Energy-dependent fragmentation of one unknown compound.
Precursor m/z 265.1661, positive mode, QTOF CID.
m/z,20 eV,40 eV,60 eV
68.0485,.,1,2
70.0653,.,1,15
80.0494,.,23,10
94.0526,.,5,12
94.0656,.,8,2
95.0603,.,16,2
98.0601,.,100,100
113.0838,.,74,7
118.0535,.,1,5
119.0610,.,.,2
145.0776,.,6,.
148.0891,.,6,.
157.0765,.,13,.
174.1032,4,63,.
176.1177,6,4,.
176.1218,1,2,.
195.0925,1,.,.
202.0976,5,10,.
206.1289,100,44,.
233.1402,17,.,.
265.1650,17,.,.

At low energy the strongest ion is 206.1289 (C11H16N3O+), but at high energy 98.0601 (C5H8NO+) outgrows it.
Q: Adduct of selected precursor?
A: [M+H]+
Q: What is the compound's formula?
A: C13H20N4O2
Q: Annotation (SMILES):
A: c1cnc(CN2CCCC2(COC)C(=O)NC)nc1
Q: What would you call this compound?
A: 2-(methoxymethyl)-N-methyl-1-[(pyrimidin-2-yl)methyl]pyrrolidine-2-carboxamide
